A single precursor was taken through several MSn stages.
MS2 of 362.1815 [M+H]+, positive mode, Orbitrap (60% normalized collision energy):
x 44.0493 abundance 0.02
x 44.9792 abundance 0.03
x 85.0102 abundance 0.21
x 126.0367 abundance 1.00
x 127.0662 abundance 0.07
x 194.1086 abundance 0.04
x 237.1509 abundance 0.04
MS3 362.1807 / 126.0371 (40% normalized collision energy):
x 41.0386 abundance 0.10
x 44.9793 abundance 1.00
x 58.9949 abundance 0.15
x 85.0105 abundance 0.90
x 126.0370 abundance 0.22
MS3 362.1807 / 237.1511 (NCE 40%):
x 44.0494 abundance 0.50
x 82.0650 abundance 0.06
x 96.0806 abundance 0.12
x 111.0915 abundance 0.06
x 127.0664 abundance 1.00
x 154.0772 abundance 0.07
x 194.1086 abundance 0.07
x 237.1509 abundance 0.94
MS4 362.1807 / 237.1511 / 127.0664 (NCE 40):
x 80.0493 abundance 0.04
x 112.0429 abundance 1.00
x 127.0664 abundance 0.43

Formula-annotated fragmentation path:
C18H25FN5S+, minus C12H17FN4 gives C6H8NS+
C18H25FN5S+, minus C6H7NS gives C12H18FN4+, minus C6H10N2 gives C6H8FN2+
Composition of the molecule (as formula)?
C18H24FN5S
Elucidated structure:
CCc1ncnc(N2CC3CN(Cc4sc(C)nc4C)CC3C2)c1F
